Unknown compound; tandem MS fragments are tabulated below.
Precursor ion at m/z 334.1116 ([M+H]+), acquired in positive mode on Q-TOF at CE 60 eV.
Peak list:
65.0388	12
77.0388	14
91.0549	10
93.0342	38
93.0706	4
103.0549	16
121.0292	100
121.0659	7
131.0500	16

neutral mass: 333.1035
precursor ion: C17H20NO4S+
fragments: 131.0500 C9H7O+; 121.0659 C8H9O+; 121.0292 C7H5O2+; 103.0549 C8H7+; 93.0342 C6H5O+; 91.0549 C7H7+; 77.0388 C6H5+; 65.0388 C5H5+
diagnostic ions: 77.0388 = phenyl
formula: C17H19NO4S
rdbe: 9
groups: amide, sulfone, benzene ring
smiles: C(CS(=O)(=O)c1ccccc1)NC(=O)c1ccccc1OCC
